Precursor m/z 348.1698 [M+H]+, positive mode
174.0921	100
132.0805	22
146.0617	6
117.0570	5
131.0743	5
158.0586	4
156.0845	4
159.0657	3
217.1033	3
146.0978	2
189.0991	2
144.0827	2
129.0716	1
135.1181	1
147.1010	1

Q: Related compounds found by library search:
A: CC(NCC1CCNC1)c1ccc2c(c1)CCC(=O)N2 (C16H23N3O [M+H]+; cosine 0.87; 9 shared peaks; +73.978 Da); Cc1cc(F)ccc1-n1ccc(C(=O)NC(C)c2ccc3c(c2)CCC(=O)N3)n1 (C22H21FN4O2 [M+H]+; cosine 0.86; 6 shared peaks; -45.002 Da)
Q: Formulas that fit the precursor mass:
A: C12H27ClFN3O5 (+0.6 ppm), C21H21N3O2 (-2.5 ppm), C10H24ClF2N7O2 (-6.6 ppm), C14H23F2N5OS (+9.8 ppm); 49 CHNOPSFCl formulas within 10 ppm
Q: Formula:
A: C21H21N3O2
Q: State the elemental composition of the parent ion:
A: C21H22N3O2+
Q: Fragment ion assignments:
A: 174.0921 C11H12NO+; 146.0617 C9H8NO+; 132.0805 C9H10N+; 131.0743 C9H9N+; 117.0570 C8H7N+
Q: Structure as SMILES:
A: CC(NC(=O)c1cc2ccccc2n1C)c1ccc2c(c1)CCC(=O)N2
Q: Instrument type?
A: Bruker timsTOF Pro 2
Q: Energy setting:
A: 40 eV
Q: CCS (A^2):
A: 200.6
